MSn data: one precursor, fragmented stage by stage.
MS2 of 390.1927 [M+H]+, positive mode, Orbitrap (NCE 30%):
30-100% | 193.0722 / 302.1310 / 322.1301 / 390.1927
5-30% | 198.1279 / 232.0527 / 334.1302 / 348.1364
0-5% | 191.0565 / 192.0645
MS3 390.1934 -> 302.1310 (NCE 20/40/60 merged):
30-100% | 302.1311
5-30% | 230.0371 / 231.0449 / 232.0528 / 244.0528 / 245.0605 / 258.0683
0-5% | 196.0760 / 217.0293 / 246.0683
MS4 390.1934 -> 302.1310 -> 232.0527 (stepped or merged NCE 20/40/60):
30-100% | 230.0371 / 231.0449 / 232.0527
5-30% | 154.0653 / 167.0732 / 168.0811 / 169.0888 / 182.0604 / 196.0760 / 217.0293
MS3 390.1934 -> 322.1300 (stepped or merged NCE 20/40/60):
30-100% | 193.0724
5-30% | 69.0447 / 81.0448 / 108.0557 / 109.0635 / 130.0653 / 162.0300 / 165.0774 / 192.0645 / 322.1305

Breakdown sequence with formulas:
C22H24N5O2+ -(C3H8N2O)-> C19H16N3O+
C22H24N5O2+ -(C5H8)-> C17H16N5O2+
Formula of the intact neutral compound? C22H23N5O2. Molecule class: Pyrroloindoles. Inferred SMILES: C=CC(C)(C)C12CC3C(=O)NC(=Cc4cnc[nH]4)C(=O)N3C1Nc1ccccc12. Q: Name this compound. Roquefortine C. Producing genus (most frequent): Penicillium.
